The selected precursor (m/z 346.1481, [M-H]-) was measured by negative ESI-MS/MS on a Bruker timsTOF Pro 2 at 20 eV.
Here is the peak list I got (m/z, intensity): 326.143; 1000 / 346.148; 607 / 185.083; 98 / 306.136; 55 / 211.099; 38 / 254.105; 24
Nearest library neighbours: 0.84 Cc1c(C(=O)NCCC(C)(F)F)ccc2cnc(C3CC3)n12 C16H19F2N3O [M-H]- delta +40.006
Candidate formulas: C13H24F3NO6 (-0.6 ppm), C9H23F2N7O3S (+0.8 ppm), C17H19F2N5O (-1.1 ppm), C20H23F2NS (+9.9 ppm); 51 CHNOPSFCl formulas within 10 ppm
Which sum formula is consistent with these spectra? C17H19F2N5O
Which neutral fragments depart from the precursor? FH (hydrogen fluoride) to 326.143
Q: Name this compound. 2,2-difluoro-1-{4-[3-(pyridin-3-yl)-1H-pyrazol-5-yl]piperazin-1-yl}pent-4-en-1-one
Output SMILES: C=CCC(F)(F)C(=O)N1CCN(c2cc(-c3cccnc3)[nH]n2)CC1
